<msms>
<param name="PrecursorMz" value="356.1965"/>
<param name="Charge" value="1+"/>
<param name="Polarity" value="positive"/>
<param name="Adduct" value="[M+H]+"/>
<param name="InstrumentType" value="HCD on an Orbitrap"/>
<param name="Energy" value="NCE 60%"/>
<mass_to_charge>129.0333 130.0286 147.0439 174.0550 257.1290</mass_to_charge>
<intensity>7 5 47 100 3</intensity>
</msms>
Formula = C20H25N3O3
Smiles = O=C1c2ccccc2C(=O)N1CCN1CCCC(N2CCCCC2=O)C1
